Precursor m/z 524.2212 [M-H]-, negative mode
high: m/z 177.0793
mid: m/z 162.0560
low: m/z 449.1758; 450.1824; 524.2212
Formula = C31H31N3O5
Fragments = 177.0793 C10H11NO2-, 162.0560 C9H8NO2-
Smiles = COc1ccc(C2Nc3ccccc3C(=O)N2Cc2ccco2)cc1COc1c(C)cc(NC(C)=O)cc1C
Instrument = Orbitrap ID-X
Collision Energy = NCE 30
